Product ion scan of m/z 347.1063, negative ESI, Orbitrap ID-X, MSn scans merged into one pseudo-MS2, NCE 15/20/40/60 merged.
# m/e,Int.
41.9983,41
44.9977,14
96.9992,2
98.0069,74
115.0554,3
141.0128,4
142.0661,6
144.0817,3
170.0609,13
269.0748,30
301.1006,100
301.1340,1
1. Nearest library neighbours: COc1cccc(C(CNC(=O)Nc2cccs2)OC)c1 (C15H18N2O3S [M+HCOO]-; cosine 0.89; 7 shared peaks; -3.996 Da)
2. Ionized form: [M+HCOO]-
3. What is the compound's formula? C16H18N2O2S
4. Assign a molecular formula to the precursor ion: C17H19N2O4S-
5. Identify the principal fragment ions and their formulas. 301.1006 C16H17N2O2S-, 98.0069 C4H4NS-, 41.9983 CNO-
6. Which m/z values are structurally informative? 41.9983 = cyanate
7. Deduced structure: COC1(CNC(=O)Nc2cccs2)Cc2ccccc2C1
